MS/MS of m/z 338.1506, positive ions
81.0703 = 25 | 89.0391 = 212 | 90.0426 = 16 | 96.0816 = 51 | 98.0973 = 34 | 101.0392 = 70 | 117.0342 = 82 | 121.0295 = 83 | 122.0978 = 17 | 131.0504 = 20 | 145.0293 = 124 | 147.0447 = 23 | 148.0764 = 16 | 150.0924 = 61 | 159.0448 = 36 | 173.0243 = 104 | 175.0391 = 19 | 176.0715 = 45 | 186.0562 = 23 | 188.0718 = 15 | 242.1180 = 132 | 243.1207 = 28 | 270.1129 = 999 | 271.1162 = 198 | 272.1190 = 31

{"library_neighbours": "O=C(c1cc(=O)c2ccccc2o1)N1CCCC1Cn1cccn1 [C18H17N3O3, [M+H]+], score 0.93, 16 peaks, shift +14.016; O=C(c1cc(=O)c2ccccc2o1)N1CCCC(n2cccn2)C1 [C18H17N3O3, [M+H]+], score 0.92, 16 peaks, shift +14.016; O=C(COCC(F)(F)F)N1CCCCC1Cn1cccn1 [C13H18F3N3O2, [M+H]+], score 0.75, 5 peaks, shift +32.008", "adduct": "[M+H]+", "formula": "C19H19N3O3", "fragments": "270.1129 C16H16NO3+; 242.1180 C15H16NO2+; 145.0293 C9H5O2+", "groups": "amide, benzene ring, piperidine, pyrazole", "smiles": "O=C(c1cc(=O)c2ccccc2o1)N1CCCCC1Cn1cccn1", "name": "2-{2-[(1H-pyrazol-1-yl)methyl]piperidine-1-carbonyl}-4H-chromen-4-one", "instrument": "Bruker timsTOF Pro 2", "collision_energy": "40 eV", "ccs": "181.9"}
